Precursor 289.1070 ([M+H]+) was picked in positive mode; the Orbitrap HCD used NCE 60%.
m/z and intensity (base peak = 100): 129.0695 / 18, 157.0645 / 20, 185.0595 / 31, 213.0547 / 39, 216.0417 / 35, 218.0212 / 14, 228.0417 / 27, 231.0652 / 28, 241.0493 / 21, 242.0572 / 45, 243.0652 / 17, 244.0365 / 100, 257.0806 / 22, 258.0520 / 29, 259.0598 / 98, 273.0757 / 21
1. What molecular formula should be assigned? C16H16O5
2. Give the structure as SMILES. COc1c2c(c(OC)c3oc(=O)ccc13)OC(C)(C)C=C2
3. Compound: Racemosin
4. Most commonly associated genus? Atalantia
